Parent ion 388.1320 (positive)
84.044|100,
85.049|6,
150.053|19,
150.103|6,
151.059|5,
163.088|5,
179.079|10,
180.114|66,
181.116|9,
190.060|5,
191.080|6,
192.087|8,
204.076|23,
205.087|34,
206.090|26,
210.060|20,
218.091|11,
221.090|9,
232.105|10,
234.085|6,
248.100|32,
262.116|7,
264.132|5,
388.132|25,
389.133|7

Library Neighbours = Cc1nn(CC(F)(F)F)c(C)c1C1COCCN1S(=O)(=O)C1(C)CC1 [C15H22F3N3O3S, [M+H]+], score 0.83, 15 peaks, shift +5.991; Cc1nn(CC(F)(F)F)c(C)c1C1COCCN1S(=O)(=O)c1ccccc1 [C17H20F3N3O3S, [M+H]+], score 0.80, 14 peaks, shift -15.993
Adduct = [M+H]+
Formula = C14H21F4N3O3S
Fragments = 262.116 C11H15F3N3O+, 248.100 C10H13F3N3O+, 232.105 C10H13F3N3+, 210.060 C7H13FNO3S+, 206.090 C8H11F3N3+, 180.114 C9H14N3O+, 179.079 C7H10F3N2+, 84.044 C4H6NO+
Smiles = Cc1nn(CC(F)(F)F)c(C)c1C1COCCN1S(=O)(=O)CCCF
Instrument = Bruker timsTOF Pro 2
Collision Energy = 40 eV
Ccs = 178.8
